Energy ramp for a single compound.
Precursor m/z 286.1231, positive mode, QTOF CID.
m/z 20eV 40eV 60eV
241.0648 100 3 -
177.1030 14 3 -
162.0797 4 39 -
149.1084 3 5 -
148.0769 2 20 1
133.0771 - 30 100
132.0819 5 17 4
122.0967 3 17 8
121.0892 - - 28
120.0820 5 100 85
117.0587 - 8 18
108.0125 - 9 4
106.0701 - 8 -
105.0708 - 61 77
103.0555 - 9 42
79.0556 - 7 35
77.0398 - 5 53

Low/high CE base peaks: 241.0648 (C10H13N2O3S+) / 133.0771 (C8H9N2+).
1. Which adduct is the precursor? [M+H]+
2. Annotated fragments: 241.0648 C10H13N2O3S+; 177.1030 C10H13N2O+; 162.0797 C9H10N2O+; 148.0769 C9H10NO+; 133.0771 C8H9N2+; 132.0819 C9H10N+; 122.0967 C8H12N+; 121.0892 C8H11N+
3. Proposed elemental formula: C12H19N3O3S
4. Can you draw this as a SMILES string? Cc1cccc(C)c1NC(=O)CNS(=O)(=O)N(C)C
5. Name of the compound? N-(2,6-dimethylphenyl)-2-[(dimethylsulfamoyl)amino]acetamide
